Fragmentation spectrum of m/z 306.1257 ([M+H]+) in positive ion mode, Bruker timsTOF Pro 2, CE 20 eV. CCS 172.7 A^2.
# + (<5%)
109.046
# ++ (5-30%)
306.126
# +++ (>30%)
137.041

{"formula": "C15H16FN3O3", "fragments": "137.041 C8H6FO+", "diagnostic_ions": "109.046 = fluorobenzyl", "groups": "amide; benzene ring; piperidine; aryl fluoride", "smiles": "Cc1c(F)cccc1C(=O)N1CCC(c2n[nH]c(=O)o2)CC1"}
